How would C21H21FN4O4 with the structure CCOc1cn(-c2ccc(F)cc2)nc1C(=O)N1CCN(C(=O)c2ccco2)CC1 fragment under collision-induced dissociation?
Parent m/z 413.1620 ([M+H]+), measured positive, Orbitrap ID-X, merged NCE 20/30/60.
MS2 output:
strong (>30%): 215.061 [C12H8FN2O+] 233.072 [C12H10FN2O2+] 413.161 [C21H22FN4O4+]
medium (5-30%): 56.049 [C3H6N+] 122.040 178.066 205.041 [C10H6FN2O2+] 205.077 [C11H10FN2O+] 223.051
weak (<5%): 110.040 124.055 150.071 177.082 [C10H10FN2+] 251.082
